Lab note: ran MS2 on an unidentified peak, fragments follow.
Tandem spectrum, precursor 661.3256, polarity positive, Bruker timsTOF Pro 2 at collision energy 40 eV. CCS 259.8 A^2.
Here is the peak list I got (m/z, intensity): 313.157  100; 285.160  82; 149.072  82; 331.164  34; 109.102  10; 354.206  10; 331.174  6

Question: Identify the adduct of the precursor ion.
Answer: [2M+H]+
Question: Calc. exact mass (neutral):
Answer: 330.1580
Question: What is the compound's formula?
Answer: C18H22N2O4
Question: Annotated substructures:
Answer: carboxylic acid; amide; methoxy; nitrile; benzene ring
Question: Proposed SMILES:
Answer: COc1ccc(C#N)cc1NC(=O)CC1(C(=O)O)CCCCCC1
